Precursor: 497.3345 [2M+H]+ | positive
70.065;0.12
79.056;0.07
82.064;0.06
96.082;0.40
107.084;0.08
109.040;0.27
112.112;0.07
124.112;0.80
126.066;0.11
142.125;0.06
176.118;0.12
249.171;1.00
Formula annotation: C13H20N4O
Formula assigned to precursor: C26H41N8O2+
Write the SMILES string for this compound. Cn1ccc(C(=O)NC2(C)CN3CCC2CC3)n1
Identity: 1-methyl-N-{3-methyl-1-azabicyclo[2.2.2]octan-3-yl}-1H-pyrazole-3-carboxamide
MS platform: Bruker timsTOF Pro 2
Which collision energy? 60 eV
CCS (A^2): 231.4
